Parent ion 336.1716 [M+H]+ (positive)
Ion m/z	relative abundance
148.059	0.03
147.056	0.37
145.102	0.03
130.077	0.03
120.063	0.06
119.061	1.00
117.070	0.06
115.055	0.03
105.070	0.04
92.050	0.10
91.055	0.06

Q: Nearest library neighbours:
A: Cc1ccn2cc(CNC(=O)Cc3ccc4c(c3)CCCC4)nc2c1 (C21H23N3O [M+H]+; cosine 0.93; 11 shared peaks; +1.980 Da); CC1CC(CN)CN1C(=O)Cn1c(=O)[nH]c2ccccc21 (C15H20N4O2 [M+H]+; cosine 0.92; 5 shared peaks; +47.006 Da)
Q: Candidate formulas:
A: C14H27Cl2N5 (-0.1 ppm), C12H23ClFN7O (+2.0 ppm), C20H21N3O2 (+2.8 ppm); 36 CHNOPSFCl formulas within 10 ppm
Q: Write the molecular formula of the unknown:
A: C20H21N3O2
Q: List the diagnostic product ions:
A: 91.055 = benzyl/tropylium
Q: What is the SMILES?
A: CCC1Cc2ccccc2CN1C(=O)Cn1c(=O)[nH]c2ccccc21
Q: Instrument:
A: Bruker timsTOF Pro 2
Q: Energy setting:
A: 60 eV
Q: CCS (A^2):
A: 179.3
